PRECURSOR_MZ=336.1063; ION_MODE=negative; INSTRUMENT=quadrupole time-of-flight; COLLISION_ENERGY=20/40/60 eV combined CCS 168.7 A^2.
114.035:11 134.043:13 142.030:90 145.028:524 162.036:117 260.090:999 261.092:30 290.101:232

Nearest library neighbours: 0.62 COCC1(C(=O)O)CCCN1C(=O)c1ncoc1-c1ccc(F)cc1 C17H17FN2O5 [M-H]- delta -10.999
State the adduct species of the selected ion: [M+HCOO]-
What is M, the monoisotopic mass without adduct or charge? 291.1082
Predicted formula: C13H16F3NO3
PRECURSOR_FORMULA: C14H17F3NO5-
Which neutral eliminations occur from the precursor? CH2O2 (formic acid from the adduct) to 290.101
Annotation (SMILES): CC(C)(O)C(=O)NC(CO)c1ccccc1C(F)(F)F
